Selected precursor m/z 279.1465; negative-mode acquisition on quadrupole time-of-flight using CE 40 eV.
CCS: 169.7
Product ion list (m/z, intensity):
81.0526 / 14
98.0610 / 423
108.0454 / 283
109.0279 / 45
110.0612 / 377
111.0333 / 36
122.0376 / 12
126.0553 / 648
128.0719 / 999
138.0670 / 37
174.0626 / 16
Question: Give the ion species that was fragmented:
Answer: [M-H]-
Question: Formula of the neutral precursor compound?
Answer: C13H20N4O3
Question: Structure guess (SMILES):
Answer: n1cnc(NCC2(C(N)=O)CCOCC2)cc1OCC
